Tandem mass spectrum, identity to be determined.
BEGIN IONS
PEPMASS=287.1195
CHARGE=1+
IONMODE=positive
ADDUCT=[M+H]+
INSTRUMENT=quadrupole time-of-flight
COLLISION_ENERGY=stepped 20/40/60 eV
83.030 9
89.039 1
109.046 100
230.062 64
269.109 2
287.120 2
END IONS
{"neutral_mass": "286.1118", "fragments": "230.062 C13H9FNO2+, 109.046 C7H6F+", "diagnostic_ions": "109.046 = fluorobenzyl", "formula": "C16H15FN2O2", "groups": "amide, benzene ring, pyridine, aryl fluoride", "smiles": "c1cnc(OCc2ccccc2F)c(C(=O)NC2CC2)c1"}
